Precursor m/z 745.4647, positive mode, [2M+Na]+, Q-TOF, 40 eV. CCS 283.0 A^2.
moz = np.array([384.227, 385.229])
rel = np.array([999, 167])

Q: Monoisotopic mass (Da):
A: 361.2365
Q: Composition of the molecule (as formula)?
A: C20H31N3O3
